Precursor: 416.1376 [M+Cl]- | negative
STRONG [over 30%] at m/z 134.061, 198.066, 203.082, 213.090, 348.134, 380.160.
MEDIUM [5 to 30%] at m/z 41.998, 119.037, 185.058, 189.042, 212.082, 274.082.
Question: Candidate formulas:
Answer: C18H27ClF3NO2 (-0.1 ppm), C21H23N3O4 (-1.7 ppm), C10H25F2N5O8 (+2.8 ppm), C12H22F3N9S (+2.9 ppm), C14H28N3O7P (+4.5 ppm); 39 CHNOPSFCl formulas within 5 ppm
Question: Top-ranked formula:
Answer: C21H23N3O4
Question: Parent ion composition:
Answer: C21H23ClN3O4-
Question: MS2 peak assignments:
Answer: 380.160 C21H22N3O4-, 348.134 C20H18N3O3-, 198.066 C11H8N3O-
Question: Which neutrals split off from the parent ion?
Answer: ClH (hydrogen chloride) to 380.160
Question: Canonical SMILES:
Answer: COC(=O)C(Cc1ccccc1)NC(=O)c1cc(C(C)C)nc2onc(C)c12
Question: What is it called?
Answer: EiM08-20111
Question: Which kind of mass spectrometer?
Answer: Orbitrap ID-X, MSn scans merged into one pseudo-MS2
Question: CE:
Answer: NCE 15/20/40/60 merged
